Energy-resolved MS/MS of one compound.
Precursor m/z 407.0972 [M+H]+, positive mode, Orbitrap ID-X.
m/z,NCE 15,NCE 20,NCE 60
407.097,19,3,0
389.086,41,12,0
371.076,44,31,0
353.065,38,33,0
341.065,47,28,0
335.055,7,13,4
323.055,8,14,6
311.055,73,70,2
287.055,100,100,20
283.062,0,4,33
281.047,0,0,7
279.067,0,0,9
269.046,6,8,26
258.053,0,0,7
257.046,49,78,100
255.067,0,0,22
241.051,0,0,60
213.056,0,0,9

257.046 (C14H9O5+) becomes the base peak at high energy, while 287.055 (C15H11O6+) holds that role at low energy.
FRAGMENTS: 389.086 C19H17O9+; 371.076 C19H15O8+; 353.065 C19H13O7+; 341.065 C18H13O7+; 335.055 C19H11O6+; 323.055 C18H11O6+; 311.055 C17H11O6+; 287.055 C15H11O6+
FORMULA: C19H18O10
CLASS: Organoheterocyclic compounds > Benzopyrans
SMILES: O=c1c2cc(O)ccc2oc2cc(O)c(C3OC(CO)C(O)C(O)C3O)c(O)c12
NAME: Neolancerin
REPORTED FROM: Hypericum sampsonii
